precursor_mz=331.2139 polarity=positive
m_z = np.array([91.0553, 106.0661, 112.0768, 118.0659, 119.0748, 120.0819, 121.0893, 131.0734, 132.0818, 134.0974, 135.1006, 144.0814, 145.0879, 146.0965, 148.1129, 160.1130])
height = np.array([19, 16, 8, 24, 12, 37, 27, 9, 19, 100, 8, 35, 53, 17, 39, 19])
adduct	[M+H]+
candidate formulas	C13H29F3N4S (+0.4 ppm), C10H28ClFN8O (+2.3 ppm), C18H26N4O2 (+3.2 ppm); 19 CHNOPSFCl formulas within 10 ppm
formula	C18H26N4O2
diagnostic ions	91.0553 = benzyl/tropylium
smiles	CC1CN(C)c2ccccc2CN1C(=O)NCCNC(=O)C1CC1
instrument	Bruker timsTOF Pro 2
collision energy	60 eV
ccs	172.7
